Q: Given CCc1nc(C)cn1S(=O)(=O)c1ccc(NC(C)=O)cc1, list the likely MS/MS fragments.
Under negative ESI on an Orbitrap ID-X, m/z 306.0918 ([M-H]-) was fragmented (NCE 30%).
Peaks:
(79.9572, 7) O3S-
(94.0298, 5)
(122.0247, 11)
(133.0533, 46) C8H7NO-
(136.0405, 2)
(149.0482, 100)
(197.0153, 51) C8H7NO3S-
(306.0919, 14) C14H16N3O3S-
